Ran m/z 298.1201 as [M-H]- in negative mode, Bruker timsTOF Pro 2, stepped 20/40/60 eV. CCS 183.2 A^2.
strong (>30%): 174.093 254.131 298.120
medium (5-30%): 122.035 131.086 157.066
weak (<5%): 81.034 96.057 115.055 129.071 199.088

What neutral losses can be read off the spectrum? CO2 (carbon dioxide) to 254.131. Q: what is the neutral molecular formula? C16H17N3O3. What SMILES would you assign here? Cc1ccccc1C1(C(=O)Nc2ccn(CC(=O)O)n2)CC1. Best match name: 2-{3-[1-(2-methylphenyl)cyclopropaneamido]-1H-pyrazol-1-yl}acetic acid.
